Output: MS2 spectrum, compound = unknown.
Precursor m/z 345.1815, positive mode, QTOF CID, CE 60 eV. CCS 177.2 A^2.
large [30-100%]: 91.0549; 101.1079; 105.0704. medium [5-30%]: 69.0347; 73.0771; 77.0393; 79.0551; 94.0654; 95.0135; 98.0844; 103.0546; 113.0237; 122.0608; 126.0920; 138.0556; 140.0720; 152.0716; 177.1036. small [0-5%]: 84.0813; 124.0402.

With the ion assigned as [M+H]+, the free molecule has mass 345.1815 - 1.0073 = 344.1742.
Filtering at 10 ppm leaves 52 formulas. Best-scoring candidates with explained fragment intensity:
C16H25FN2O5 -1.5 ppm, 97%
C19H24N2O4 +1.8 ppm, 97%
C13H25N6O3P +4.8 ppm, 97%
C12H21FN8O3 +6.3 ppm, 97%
Tied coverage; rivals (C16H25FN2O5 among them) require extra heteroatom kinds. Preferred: C19H24N2O4, +1.8 ppm, RDBE 9.
Main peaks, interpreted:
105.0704 C8H9+, loss of C11H16N2O4
103.0546 C8H7+, loss of C11H18N2O4
101.1079 C5H13N2+, loss of C14H12O4
91.0549 C7H7+, loss of C12H18N2O4; benzyl/tropylium
79.0551 C6H7+, loss of C13H18N2O4
Q: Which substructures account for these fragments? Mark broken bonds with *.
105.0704 *CCc1ccccc1
103.0546 *CCc1ccccc1
101.1079 *N1CCCN(*)CC1
91.0549 *Cc1ccccc1
Hence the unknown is O=C(CCc1ccccc1)N1CCCN(C(=O)C2(C(=O)O)CC2)CC1, corresponding to C19H24N2O4.
